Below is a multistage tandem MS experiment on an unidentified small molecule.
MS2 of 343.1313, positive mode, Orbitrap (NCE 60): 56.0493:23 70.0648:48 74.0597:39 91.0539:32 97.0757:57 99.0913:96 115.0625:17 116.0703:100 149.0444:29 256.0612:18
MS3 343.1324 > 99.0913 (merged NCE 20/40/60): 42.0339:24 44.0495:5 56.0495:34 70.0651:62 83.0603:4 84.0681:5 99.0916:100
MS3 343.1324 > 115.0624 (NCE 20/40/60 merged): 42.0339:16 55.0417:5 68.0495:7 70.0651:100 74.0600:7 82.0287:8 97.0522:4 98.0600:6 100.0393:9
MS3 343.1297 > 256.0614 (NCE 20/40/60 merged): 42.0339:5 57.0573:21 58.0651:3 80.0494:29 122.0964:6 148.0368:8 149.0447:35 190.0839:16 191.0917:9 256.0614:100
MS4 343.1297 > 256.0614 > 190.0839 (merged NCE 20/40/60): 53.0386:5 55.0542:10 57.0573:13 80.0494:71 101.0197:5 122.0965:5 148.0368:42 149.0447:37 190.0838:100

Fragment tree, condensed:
C15H23N2O5S+ -(C10H12O5S)-> C5H11N2+
C15H23N2O5S+ -(C10H14NO3S)-> C5H9NO2+
Anyone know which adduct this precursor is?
[M+H]+
What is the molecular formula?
C15H22N2O5S
Tentative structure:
COc1ccc(C)cc1S(=O)(=O)N1CCN(CCC(=O)O)CC1
